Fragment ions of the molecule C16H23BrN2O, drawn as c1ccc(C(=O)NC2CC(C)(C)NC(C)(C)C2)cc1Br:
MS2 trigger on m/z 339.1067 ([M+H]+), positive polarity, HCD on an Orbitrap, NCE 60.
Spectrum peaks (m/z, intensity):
peak(57.070, 3); peak(58.065, 49); peak(67.054, 3); peak(69.033, 5); peak(81.069, 26); peak(95.085, 4);
peak(105.033, 3); peak(123.116, 17); peak(172.960, 4); peak(182.944, 100); peak(199.971, 3); peak(222.004, 6);
peak(266.018, 3)
